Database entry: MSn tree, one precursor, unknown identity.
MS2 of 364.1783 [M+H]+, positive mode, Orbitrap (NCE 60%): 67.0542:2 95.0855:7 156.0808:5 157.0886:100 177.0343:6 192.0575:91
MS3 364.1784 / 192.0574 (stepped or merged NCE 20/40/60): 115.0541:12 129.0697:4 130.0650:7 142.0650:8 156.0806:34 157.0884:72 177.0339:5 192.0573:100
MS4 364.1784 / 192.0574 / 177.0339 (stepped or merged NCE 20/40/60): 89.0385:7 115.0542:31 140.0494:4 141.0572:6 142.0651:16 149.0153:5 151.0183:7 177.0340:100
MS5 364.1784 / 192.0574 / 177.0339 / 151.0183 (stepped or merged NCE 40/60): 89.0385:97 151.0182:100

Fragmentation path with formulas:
C19H27ClN3O2+, minus C8H16N2O2 gives C11H11ClN+, minus CH3 gives C10H8ClN+, minus C2H2 gives C8H6ClN+
Candidate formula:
C19H26ClN3O2
Report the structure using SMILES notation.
Cn1cc(CCNC(=O)NC2CCC(CO)CC2)c2ccc(Cl)cc21
